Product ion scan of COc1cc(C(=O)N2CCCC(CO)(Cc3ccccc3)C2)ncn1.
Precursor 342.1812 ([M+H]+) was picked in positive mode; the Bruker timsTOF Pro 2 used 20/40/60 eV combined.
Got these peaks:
ProductMz,rel_int,Annotation
91.055,44,C7H7+
96.081,14,C6H10N+
105.070,7,C8H9+
109.040,12,C5H5N2O+
117.070,8,C9H9+
128.063,10,C10H8+
129.070,27,C10H9+
143.086,8,C11H11+
166.062,7,C7H8N3O2+
188.144,53,C13H18N+
324.171,20,C19H22N3O2+
342.182,100,C19H24N3O3+
CCS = 175.4
